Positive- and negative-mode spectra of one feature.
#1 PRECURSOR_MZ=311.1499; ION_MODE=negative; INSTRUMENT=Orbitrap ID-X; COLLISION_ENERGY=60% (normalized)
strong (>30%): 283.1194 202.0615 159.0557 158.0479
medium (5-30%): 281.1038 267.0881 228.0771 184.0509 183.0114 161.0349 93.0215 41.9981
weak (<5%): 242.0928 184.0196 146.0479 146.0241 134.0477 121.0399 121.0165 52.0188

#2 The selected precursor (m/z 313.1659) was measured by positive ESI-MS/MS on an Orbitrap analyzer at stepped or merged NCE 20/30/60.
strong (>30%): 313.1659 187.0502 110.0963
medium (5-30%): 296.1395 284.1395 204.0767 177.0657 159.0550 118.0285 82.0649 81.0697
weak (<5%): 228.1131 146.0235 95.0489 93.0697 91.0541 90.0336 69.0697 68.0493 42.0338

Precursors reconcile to 312.1572 from 311.1499 as [M-H]-; 312.1586 from 313.1659 as [M+H]+.
{"formula": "C17H20N4O2", "fragments": "from the [M-H]- precursor, 283.1194 C15H15N4O2-; 202.0615 C10H8N3O2-; 184.0509 C10H6N3O-; 159.0557 C9H7N2O-; 158.0479 C9H6N2O-", "smiles": "Cc1nc2cc(C(=O)NC3CCNC34CCC4)ccc2c(=O)[nH]1"}
